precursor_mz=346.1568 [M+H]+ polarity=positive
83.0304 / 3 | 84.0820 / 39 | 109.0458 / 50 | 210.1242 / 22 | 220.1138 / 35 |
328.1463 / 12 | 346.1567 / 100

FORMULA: C18H20FN3O3
FRAGMENTS: 328.1463 C18H19FN3O2+; 220.1138 C13H15FNO+; 210.1242 C10H16N3O2+; 109.0458 C7H6F+; 84.0820 C5H10N+
NEUTRAL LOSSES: H2O (water) to 328.1463
DIAGNOSTIC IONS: 109.0458 = fluorobenzyl; 84.0820 = tetrahydropyridinium (piperidine type)
SMILES: Cc1c(C(=O)O)cnn1C1CCN(C(=O)Cc2ccc(F)cc2)CC1
INSTRUMENT: Bruker timsTOF Pro 2
COLLISION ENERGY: 20/40/60 eV combined
CCS: 182.1
